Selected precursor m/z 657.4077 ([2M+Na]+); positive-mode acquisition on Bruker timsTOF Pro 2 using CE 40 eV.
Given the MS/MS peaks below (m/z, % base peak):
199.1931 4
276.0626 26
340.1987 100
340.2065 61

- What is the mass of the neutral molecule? 317.2103
- Composition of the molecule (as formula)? C18H27N3O2
- Sum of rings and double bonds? 7
